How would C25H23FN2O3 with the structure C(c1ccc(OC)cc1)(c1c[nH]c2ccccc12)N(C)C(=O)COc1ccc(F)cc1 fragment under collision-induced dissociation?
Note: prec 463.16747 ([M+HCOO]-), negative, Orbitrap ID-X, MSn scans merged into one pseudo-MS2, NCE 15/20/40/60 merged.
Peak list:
91.01856:6 95.02990:7 111.02471:49 124.05616:100 182.06069:35
